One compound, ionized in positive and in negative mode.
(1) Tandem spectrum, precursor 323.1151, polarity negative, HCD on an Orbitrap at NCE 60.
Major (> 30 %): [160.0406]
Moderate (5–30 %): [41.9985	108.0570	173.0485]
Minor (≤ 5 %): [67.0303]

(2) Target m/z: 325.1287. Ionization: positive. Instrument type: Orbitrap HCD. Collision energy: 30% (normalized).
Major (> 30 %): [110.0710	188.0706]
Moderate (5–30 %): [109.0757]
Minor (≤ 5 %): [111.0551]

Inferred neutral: 324.1224 from 323.1151 as [M-H]-; 324.1214 from 325.1287 as [M+H]+
{"formula": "C17H16N4O3", "fragments": "from the [M+H]+ precursor, 188.0706 C11H10NO2+, 110.0710 C5H8N3+", "smiles": "Cc1ccc2c(c1)C(=O)N(C(C)C(=O)Nc1ccnc(C)n1)C2=O"}
